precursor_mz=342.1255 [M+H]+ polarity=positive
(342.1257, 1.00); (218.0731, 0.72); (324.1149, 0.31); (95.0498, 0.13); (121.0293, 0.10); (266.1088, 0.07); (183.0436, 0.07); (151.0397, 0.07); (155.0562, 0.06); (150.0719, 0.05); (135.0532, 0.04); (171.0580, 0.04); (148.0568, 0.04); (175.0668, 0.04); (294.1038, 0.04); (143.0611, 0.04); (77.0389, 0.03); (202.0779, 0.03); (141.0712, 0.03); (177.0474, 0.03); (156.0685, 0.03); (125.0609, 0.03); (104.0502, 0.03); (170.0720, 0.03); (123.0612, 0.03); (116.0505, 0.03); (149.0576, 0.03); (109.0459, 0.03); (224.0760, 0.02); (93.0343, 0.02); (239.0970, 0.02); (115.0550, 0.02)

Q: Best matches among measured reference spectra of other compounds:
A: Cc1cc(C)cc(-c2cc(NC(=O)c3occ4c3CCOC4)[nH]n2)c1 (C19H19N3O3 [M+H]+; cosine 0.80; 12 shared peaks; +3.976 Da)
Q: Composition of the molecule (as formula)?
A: C18H16FN3O3
Q: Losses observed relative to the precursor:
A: H2O (water) to 324.1149
Q: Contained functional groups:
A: amide, benzene ring, furan, pyrazole, aryl fluoride
Q: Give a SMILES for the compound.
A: Cc1ccc(F)c(-c2cc(NC(=O)c3occ4c3CCOC4)[nH]n2)c1
Q: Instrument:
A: Bruker timsTOF Pro 2
Q: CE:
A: stepped 20/40/60 eV
Q: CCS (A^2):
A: 183.0
